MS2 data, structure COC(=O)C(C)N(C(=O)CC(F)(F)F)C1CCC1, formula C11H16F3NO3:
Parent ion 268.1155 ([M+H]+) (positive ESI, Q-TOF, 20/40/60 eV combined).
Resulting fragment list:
> 30 %: 154.048 208.095 236.090 | 5–30 %: 98.098 111.006 158.119 182.043 214.069 | ≤ 5 %: 83.012 91.000 268.116
CCS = 150.2
